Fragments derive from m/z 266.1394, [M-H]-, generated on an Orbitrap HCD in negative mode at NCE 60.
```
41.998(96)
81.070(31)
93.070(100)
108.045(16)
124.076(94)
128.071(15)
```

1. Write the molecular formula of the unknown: C14H21NO4
2. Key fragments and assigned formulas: 124.076 C7H10NO-, 108.045 C6H6NO-, 93.070 C7H9-, 81.070 C6H9-, 41.998 CNO-
3. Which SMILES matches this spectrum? O=C(O)C1CCCN(C(=O)C2CC23CCOCC3)C1
